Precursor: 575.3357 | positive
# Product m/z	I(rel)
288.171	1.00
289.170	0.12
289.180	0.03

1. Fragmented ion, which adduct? [2M+H]+
2. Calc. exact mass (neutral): 287.1634
3. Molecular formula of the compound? C16H21N3O2
4. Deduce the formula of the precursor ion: C32H43N6O4+
5. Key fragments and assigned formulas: 288.171 C16H22N3O2+
6. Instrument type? Bruker timsTOF Pro 2
7. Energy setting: 20 eV
8. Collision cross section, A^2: 259.4
